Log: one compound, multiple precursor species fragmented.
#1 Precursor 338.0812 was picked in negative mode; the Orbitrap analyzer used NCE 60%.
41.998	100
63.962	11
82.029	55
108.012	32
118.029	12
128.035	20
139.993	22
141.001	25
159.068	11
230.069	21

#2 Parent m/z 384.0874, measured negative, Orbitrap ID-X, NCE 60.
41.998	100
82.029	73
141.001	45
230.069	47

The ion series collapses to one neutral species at 339.0885 from 338.0812 as [M-H]-; 339.0892 from 384.0874 as [M+HCOO]-.
{"formula": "C14H17N3O5S", "fragments": "from the [M+HCOO]- precursor, 141.001 C6H5O2S-, 82.029 C4H4NO-, 41.998 CNO-", "smiles": "c1cc(C(=O)NC2CCC(=O)NC2=O)ccc1S(=O)(=O)N(C)C"}
